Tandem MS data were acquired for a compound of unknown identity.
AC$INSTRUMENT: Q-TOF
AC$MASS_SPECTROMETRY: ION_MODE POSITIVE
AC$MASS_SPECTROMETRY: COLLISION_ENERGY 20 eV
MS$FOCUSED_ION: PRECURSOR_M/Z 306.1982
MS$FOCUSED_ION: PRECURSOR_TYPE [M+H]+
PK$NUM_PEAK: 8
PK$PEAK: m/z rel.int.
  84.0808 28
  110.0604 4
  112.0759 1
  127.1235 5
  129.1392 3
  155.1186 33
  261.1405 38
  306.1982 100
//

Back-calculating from [M+H]+, 306.1982 - 1.0073 yields a neutral mass of 305.1909 Da.
Candidates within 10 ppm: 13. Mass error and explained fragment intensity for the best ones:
C17H24FN3O +1.9 ppm, 100%
C9H23N9O3 -4.8 ppm, 66%
C20H23N3 +5.7 ppm, 66%
Result: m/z 155.1186 explained (C8H15N2O+, C17H24FN3O); not explained (C20H23N3).
Record: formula C17H24FN3O; mass accuracy +1.9 ppm; RDBE 7; chosen by fragment support.
With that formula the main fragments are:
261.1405 C15H18FN2O+, loss of dimethylamine or ethylamine (C2H7N)
155.1186 C8H15N2O+, loss of C9H10FN
129.1392 C7H17N2+, loss of C10H8FNO
127.1235 C7H15N2+, loss of C10H10FNO
110.0604 C6H8NO+, loss of C11H17FN2
84.0808 C5H10N+, loss of C12H15FN2O; tetrahydropyridinium (piperidine type)
Matched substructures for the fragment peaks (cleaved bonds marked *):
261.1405 *C1CCCN(C(=O)NC2CC2c2ccc(F)cc2)C1
155.1186 *C(=O)N1CCCC(N(C)C)C1
129.1392 *N1CCCC(N(C)C)C1
127.1235 *N1CCCC(N(C)C)C1
It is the C17H24FN3O compound drawn as CN(C)C1CCCN(C(=O)NC2CC2c2ccc(F)cc2)C1.
